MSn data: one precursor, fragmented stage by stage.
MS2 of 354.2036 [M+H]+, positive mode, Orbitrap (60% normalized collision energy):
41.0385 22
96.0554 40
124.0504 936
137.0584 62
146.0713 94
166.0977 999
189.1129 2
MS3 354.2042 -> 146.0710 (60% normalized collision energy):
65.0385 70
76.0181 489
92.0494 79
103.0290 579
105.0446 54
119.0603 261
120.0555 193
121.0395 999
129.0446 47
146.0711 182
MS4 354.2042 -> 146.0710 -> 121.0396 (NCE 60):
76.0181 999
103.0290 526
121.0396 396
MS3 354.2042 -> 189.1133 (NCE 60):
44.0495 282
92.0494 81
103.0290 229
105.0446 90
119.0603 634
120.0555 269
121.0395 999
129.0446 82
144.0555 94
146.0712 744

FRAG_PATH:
C18H24N7O+ -(C10H16N4O)-> C8H8N3+
C18H24N7O+ -(C8H11N3O)-> C10H13N4+
Formula: C18H23N7O
Smiles: CCCc1cc(NC(=O)N2CCN(c3ccc(C#N)cn3)CC2)n(C)n1
